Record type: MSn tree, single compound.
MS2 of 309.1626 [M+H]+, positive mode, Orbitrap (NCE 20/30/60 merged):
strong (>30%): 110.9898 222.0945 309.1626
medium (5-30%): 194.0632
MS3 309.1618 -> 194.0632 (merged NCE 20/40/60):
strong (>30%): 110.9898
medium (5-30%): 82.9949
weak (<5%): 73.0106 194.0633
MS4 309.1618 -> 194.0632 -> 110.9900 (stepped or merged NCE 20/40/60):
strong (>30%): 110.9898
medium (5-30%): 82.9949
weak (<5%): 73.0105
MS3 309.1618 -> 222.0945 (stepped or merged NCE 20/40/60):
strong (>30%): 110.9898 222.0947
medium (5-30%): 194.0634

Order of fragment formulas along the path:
C16H25N2O2S+ -(C6H13NO)-> C10H12NOS+ -(C5H9N)-> C5H3OS+
C16H25N2O2S+ -(C4H9NO)-> C12H16NOS+
Identify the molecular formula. C16H24N2O2S. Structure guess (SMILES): C1CCCN(C(=O)c2ccsc2)C1CCN1CCOCC1. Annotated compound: 4-{2-[1-(THIOPHENE-3-CARBONYL)PIPERIDIN-2-YL]ETHYL}MORPHOLINE.
